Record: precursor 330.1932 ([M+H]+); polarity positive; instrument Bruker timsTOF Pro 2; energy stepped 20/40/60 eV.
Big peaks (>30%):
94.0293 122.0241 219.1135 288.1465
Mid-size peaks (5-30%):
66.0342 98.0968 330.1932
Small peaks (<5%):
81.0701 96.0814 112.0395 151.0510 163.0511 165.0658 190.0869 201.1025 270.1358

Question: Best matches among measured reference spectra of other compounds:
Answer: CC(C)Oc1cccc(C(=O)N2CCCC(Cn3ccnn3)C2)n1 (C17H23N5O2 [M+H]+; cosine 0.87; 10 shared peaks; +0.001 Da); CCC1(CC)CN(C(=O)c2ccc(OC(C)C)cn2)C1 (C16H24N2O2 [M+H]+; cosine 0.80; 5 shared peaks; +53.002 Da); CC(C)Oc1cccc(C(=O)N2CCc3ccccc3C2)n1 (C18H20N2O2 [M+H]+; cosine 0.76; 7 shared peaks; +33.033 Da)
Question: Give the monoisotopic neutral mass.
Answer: 329.1852
Question: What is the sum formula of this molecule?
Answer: C17H23N5O2
Question: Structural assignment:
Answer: C1C(Cn2cncn2)CCCN1C(=O)c1cccc(OC(C)C)n1
